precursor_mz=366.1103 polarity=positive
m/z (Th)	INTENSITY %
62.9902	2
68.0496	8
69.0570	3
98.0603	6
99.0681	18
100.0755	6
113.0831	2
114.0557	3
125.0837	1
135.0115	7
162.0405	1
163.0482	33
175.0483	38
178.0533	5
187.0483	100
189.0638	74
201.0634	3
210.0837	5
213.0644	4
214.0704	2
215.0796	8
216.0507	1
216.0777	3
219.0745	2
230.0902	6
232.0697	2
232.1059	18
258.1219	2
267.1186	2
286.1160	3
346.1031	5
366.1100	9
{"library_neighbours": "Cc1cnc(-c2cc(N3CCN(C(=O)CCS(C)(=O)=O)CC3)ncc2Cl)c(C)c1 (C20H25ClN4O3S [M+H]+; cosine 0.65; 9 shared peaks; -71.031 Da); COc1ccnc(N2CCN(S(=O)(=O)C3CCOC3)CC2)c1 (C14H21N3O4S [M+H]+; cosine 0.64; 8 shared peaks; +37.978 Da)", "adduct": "[M+H]+", "formula": "C14H18F3N3O3S", "fragments": "232.1059 C10H13F3N3+, 189.0638 C8H8F3N2+, 187.0483 C8H6F3N2+, 175.0483 C7H6F3N2+, 163.0482 C6H6F3N2+", "smiles": "CC(C(=O)N1CCN(c2ccc(C(F)(F)F)cn2)CC1)S(C)(=O)=O", "instrument": "Bruker timsTOF Pro 2", "collision_energy": "40 eV", "ccs": "172.2"}
